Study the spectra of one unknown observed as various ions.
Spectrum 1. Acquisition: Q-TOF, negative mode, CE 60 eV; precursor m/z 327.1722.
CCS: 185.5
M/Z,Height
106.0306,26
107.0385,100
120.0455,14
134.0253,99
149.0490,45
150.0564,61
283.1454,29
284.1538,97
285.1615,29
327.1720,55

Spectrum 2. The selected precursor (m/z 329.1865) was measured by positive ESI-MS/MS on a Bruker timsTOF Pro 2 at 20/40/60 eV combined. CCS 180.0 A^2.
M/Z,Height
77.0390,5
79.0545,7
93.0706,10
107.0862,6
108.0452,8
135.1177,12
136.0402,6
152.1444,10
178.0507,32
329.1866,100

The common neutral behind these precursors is 328.1795 from 327.1722 as [M-H]-, 328.1792 from 329.1865 as [M+H]+.
1. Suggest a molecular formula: C19H24N2O3
2. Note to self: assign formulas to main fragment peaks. from the [M+H]+ precursor, 178.0507 C9H8NO3+; 152.1444 C10H18N+; 135.1177 C10H15+; 108.0452 C6H6NO+; 93.0706 C7H9+
3. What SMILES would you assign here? CC(=O)Nc1ccc(O)c(C(=O)N2CC3CC4CC(C3)CC2C4)c1
